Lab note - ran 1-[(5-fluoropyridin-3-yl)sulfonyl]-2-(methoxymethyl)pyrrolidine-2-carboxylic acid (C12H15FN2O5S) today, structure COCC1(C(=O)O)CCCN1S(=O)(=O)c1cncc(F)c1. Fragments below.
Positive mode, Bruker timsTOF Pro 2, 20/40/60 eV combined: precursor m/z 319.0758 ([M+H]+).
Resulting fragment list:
80.050: 25, 96.025: 14 C5H3FN+, 97.033: 32, 98.041: 20 C5H5FN+, 112.076: 64 C6H10NO+, 158.082: 91 C7H12NO3+
273.071: 36 C11H14FN2O3S+, 319.077: 100 C12H16FN2O5S+
